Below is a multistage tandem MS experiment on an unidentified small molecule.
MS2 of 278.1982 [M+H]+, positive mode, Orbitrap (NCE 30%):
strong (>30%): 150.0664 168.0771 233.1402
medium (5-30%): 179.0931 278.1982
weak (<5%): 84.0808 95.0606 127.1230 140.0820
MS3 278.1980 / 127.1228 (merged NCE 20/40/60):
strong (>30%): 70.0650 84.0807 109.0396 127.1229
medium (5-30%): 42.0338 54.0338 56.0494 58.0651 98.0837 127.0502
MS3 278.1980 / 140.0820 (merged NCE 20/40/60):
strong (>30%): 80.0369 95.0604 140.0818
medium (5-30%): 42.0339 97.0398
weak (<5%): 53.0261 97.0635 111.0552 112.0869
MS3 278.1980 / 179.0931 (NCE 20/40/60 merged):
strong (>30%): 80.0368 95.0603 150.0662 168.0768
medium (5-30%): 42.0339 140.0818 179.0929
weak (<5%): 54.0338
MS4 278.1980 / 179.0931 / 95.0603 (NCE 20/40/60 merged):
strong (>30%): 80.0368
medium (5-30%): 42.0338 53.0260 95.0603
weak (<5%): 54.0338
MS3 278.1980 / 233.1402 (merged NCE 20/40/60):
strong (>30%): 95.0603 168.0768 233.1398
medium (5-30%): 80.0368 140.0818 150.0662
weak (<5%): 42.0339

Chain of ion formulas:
C14H24N5O+, minus C7H9N3O gives C7H15N2+
C14H24N5O+, minus C6H13N gives C8H11N4O+, minus C3H4N2O gives C5H7N2+
C14H24N5O+, minus C2H7N gives C12H17N4O+
Formula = C14H23N5O
Smiles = CN(C)c1cnc(C(=O)N2CCCC(N(C)C)C2)cn1
Name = 5-[3-(dimethylamino)piperidine-1-carbonyl]-N,N-dimethylpyrazin-2-amine
